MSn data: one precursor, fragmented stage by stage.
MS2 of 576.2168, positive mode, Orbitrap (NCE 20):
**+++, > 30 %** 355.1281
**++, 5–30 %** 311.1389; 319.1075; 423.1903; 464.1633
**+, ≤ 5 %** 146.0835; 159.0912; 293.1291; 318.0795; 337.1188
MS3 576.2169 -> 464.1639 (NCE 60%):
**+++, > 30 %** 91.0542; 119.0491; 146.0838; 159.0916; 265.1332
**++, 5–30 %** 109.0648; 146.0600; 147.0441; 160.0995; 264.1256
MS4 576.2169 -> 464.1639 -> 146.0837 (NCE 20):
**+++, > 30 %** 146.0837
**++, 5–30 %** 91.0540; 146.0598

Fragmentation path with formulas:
C31H34N3O6S+ -(C6H8O2)-> C25H26N3O4S+ -(C16H16NO4S)-> C9H10N2+
1. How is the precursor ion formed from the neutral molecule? [M+H]+
2. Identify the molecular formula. C31H33N3O6S
3. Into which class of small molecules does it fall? Benzene and substituted derivatives / Benzenesulfonamides
4. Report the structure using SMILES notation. COc1cc(C(=O)NS(=O)(=O)c2ccccc2C)ccc1Cc1cn(C)c2ccc(NC(=O)OC3CCCC3)cc12
5. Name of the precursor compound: zafirlukast
